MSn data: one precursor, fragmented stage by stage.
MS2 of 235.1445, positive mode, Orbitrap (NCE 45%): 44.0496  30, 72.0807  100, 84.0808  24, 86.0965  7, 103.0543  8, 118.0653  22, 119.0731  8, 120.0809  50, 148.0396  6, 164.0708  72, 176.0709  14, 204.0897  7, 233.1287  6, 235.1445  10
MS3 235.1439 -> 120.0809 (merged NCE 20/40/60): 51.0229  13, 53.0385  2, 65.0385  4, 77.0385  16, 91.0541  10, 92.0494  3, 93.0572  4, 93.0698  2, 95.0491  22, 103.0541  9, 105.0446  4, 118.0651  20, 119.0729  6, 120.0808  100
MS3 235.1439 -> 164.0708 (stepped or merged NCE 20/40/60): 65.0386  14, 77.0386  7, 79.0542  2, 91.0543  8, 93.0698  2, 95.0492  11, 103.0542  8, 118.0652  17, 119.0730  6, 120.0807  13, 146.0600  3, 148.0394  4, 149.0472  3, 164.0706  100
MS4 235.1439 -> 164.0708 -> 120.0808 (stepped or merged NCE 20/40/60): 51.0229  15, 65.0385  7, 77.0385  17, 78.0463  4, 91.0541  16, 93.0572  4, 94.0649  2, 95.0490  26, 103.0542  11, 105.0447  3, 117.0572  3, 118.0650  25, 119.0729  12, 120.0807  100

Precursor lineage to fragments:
C13H19N2O2+ -(C5H9NO2)-> C8H10N+
C13H19N2O2+ -(C4H9N)-> C9H10NO2+ -(CO2)-> C8H10N+
Which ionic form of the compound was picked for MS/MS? [M+H]+. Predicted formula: C13H18N2O2. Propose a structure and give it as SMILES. CCN1CCN(c2ccc(C(=O)O)cc2)CC1. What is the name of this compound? 4-(4-ETHYLPIPERAZIN-1-YL)BENZOIC ACID.
